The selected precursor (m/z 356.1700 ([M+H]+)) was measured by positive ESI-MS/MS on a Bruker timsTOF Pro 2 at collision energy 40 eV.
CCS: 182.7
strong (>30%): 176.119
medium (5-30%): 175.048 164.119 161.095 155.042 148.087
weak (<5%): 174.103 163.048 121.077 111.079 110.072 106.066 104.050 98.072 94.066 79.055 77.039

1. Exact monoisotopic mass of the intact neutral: 355.1620
2. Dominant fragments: 176.119 C10H14N3+, 175.048 C7H6F3N2+, 164.119 C9H14N3+, 155.042 C7H5F2N2+, 148.087 C8H10N3+, 121.077 C7H9N2+, 98.072 C4H8N3+, 94.066 C6H8N+
3. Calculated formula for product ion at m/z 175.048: C7H6F3N2+
4. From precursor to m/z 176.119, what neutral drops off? C6H7F3N2O
5. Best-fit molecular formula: C16H20F3N5O
6. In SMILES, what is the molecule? CCc1nnc(C2CC(O)C(CNc3cccc(C(F)(F)F)n3)C2)[nH]1
